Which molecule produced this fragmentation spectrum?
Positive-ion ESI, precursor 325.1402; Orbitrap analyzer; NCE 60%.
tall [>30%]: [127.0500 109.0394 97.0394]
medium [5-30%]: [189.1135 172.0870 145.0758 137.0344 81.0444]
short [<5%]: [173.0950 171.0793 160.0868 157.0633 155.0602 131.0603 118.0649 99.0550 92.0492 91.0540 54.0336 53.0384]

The [M+H]+ assignment implies a neutral mass of 325.1402 - 1.0073 = 324.1329 Da.
Within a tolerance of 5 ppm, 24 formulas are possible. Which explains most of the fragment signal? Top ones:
C16H16N6O2 -1.7 ppm, 100%
C15H20N2O6 +2.4 ppm, 91%
C8H18ClFN10O -2.6 ppm, 88%
m/z 189.1135 cannot arise from C15H20N2O6, but from C16H16N6O2 it is readily C10H13N4+.
Consensus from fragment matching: C16H16N6O2 (-1.7 ppm error, RDBE 12).
My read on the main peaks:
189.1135 C10H13N4+, loss of C6H4N2O2
172.0870 C10H10N3+, loss of C6H7N3O2
137.0344 C6H5N2O2+, loss of C10H12N4
109.0394 C5H5N2O+, loss of C11H12N4O
97.0394 C4H5N2O+, loss of C12H12N4O
81.0444 C4H5N2+, loss of C12H12N4O2
54.0336 C3H4N+, loss of C13H13N5O2
The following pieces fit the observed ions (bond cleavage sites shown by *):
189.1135 *NCc1cncc(-c2ccnn2C)c1
172.0870 *Cc1cncc(-c2ccnn2C)c1
137.0344 *C(=O)Cn1ncccc1=O
109.0394 *Cn1ncccc1=O
Record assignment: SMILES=Cn1nccc1-c1cncc(CNC(=O)Cn2ncccc2=O)c1; formula=C16H16N6O2
